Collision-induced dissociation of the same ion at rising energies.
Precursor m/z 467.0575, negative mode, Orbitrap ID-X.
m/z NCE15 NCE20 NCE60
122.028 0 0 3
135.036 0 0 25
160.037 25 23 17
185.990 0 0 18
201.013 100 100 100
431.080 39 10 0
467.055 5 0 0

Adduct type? [M+Cl]-. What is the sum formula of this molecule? C17H16F4N4O3S. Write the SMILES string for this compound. CN1c2ccc(F)cc2N(CCNC(=O)Nc2ccccc2C(F)(F)F)S1(=O)=O.
